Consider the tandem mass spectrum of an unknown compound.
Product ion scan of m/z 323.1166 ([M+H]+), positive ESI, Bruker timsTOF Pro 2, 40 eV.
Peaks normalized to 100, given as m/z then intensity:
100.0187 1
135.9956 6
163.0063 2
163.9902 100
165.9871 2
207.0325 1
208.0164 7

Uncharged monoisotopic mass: 322.1084
Which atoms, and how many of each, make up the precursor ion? C16H20ClN2O3+
Major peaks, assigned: 208.0164 C10H7ClNO2+, 163.9902 C8H3ClNO+, 135.9956 C7H3ClN+
Calculated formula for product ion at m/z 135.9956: C7H3ClN+
Mass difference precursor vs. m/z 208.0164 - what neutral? C6H13NO
Candidate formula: C16H19ClN2O3
Unsaturation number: 8
Please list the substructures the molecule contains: amide; nitrile; benzene ring; morpholine; aryl chloride
Write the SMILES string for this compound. O1CCN(C(=O)c2cc(C#N)ccc2Cl)CC1COC(C)C
